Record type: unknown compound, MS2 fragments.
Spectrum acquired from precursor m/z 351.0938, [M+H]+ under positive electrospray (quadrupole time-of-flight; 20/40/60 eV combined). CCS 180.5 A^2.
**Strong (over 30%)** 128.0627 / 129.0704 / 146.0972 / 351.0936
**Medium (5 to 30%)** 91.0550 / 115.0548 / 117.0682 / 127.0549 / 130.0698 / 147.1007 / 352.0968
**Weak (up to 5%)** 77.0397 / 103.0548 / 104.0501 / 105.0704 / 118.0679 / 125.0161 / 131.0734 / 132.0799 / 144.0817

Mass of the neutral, [M+H]+ basis: 351.0938 - 1.0073 = 350.0865 Da
formula_candidates=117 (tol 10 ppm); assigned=C17H19ClN2O2S; error=+2.7 ppm; rdbe=9
Can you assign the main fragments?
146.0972 C10H12N+, loss of C7H8ClNO2S
144.0817 C10H10N+, loss of C7H10ClNO2S
129.0704 C10H9+, loss of C7H11ClN2O2S
128.0627 C10H8+, loss of C7H12ClN2O2S
127.0549 C10H7+, loss of C7H13ClN2O2S
117.0682 C9H9+, loss of C8H11ClN2O2S
115.0548 C9H7+, loss of C8H13ClN2O2S
103.0548 C8H7+, loss of C9H13ClN2O2S
91.0550 C7H7+, loss of C10H13ClN2O2S; benzyl/tropylium
Substructure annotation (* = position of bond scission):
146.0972 *C1CNCC1c1ccccc1
144.0817 *C1CNCC1c1ccccc1
103.0548 *CC(*)c1ccccc1
It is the C17H19ClN2O2S compound drawn as Cc1ccc(Cl)c(S(=O)(=O)NC2CNCC2c2ccccc2)c1.
